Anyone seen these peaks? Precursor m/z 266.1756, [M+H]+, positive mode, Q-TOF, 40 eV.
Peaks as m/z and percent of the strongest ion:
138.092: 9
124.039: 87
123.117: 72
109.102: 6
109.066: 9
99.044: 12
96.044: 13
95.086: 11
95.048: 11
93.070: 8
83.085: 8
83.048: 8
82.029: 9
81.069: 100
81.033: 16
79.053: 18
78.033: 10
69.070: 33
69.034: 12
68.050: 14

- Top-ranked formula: C15H23NO3
- Output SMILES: CC(C)=CC1C(C(=O)NC2CC(C(=O)O)C2)C1(C)C
